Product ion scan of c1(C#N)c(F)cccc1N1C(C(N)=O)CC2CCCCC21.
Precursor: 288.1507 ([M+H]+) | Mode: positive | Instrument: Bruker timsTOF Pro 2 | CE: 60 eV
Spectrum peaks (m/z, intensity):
High (over 30%): [77.0390	79.0546	81.0702	100.0186	120.0246	127.0294	147.0356	149.0518]
Mid (5 to 30%): [148.0330	148.0557	155.0354	163.0670]
